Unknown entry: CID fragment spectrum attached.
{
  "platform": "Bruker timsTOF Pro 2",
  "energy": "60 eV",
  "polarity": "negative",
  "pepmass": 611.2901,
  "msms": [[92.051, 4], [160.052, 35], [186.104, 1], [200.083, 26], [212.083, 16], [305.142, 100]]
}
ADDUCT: [2M-H]-
NEUTRAL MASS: 306.1481
PRECURSOR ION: C36H35N8O2-
FORMULA: C18H18N4O
GROUPS: aniline nitrogen; benzene ring; pyrrolidine; pyrimidine
SMILES: O=c1[nH]c(NC2CCN(c3ccccc3)C2)nc2ccccc12
NAME: 2-[(1-phenylpyrrolidin-3-yl)amino]-3,4-dihydroquinazolin-4-one
